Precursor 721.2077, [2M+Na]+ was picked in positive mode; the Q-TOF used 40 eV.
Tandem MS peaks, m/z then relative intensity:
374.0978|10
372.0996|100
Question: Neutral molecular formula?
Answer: C16H19N3O4S
